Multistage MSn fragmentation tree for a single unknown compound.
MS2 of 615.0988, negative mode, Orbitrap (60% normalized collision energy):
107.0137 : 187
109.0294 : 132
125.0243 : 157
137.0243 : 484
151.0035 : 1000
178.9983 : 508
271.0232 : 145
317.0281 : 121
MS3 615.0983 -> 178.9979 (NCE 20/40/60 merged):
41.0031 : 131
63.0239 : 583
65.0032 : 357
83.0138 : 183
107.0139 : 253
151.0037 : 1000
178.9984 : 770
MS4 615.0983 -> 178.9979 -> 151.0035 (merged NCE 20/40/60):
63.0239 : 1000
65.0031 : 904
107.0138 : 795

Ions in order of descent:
C28H23O16- -(C20H20O11)-> C8H3O5- -(CO)-> C7H3O4-
Question: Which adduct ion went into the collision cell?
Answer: [M-H]-
Question: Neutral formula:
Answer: C28H24O16
Question: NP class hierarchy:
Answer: Shikimates and Phenylpropanoids > Flavonoids
Question: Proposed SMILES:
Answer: CC1OC(Oc2c(-c3cc(O)c(O)c(O)c3)oc3cc(O)cc(O)c3c2=O)C(OC(=O)c2cc(O)c(O)c(O)c2)C(O)C1O
Question: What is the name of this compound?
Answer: Gallomyricitrin
